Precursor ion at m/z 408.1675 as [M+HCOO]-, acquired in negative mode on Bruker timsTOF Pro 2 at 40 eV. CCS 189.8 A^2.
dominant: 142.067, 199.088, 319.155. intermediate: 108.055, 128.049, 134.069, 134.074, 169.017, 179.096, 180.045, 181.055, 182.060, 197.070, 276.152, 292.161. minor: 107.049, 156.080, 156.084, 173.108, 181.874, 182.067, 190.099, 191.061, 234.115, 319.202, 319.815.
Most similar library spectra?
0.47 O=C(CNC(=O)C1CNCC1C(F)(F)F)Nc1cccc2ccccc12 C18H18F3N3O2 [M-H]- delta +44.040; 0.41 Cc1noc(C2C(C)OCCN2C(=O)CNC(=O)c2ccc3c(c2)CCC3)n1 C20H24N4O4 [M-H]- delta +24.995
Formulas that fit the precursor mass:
C20H21N5O2 (-0.6 ppm), C11H23FN9O2P (-0.9 ppm), C14H26ClF4N3O (-2.1 ppm), C12H28ClF2N5OS (+6.0 ppm); 52 CHNOPSFCl formulas within 10 ppm
Based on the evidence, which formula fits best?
C20H21N5O2
Functional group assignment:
amide; benzene ring; pyridine; pyrazole
Give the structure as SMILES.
c1ncc2ccccc2c1CCC(=O)N1CCc2c(cnn2C)C1C(N)=O
